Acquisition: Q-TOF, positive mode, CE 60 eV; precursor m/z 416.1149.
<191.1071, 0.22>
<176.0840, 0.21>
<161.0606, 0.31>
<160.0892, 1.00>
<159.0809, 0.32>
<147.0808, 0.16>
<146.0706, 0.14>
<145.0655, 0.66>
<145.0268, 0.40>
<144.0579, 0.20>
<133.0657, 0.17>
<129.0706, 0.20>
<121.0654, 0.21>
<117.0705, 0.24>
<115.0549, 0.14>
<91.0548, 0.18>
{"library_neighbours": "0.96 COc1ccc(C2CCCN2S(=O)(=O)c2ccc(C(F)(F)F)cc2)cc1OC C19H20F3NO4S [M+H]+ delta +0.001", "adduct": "[M+H]+", "formula": "C19H20F3NO4S", "fragments": "191.1071 C12H15O2+, 159.0809 C11H11O+, 147.0808 C10H11O+, 145.0268 C7H4F3+, 91.0548 C7H7+", "smiles": "O=S(=O)(c1ccccc1C(F)(F)F)N1CCCC1c1ccc(OC)c(OC)c1"}
